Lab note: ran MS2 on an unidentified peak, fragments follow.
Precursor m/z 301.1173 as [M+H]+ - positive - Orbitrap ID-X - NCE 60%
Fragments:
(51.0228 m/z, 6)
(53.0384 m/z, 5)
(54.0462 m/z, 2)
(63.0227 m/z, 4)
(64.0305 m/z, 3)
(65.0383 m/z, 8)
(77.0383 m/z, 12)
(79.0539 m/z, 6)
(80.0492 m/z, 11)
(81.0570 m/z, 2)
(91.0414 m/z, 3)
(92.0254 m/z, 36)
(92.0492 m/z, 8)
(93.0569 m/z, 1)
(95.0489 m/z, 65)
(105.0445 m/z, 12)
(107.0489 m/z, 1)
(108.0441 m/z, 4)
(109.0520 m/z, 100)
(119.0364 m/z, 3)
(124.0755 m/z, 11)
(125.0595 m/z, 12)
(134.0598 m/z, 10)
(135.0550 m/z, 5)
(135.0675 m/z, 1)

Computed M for [M+H]+: 301.1173 - 1.0073 = 300.1100
Q: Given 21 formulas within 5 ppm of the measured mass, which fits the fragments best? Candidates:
C10H17N6O3P +0.2 ppm, 100%
C11H17ClN6O2 -0.4 ppm, 100%
C9H13FN8O3 +1.9 ppm, 100%
C16H16N2O4 -3.3 ppm, 100%
Rather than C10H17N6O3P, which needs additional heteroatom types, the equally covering C16H16N2O4 is selected (-3.3 ppm, RDBE 10).
Peak-by-peak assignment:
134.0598 C8H8NO+, loss of C8H9NO3
124.0755 C7H10NO+, loss of C9H7NO3
109.0520 C6H7NO+, loss of C10H10NO3
95.0489 C6H7O+, loss of C10H10N2O3
92.0254 C6H4O+, loss of C10H13N2O3
80.0492 C5H6N+, loss of C11H11NO4
77.0383 C6H5+, loss of C10H12N2O4; phenyl
Pretty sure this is COc1ccc(C=NOC(=O)Nc2ccccc2OC)cc1 - formula checks out as C16H16N2O4.
